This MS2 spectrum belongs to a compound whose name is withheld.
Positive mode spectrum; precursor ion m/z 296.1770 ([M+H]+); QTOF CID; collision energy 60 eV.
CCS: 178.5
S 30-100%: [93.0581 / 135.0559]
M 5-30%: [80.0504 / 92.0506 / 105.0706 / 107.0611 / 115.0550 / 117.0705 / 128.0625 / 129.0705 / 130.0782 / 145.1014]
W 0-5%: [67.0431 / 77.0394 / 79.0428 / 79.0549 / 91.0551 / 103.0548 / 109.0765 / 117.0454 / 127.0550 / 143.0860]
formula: C18H21N3O
smiles: Cc1ccc2c(c1)C(NC(=O)NCc1cccnc1)C(C)C2
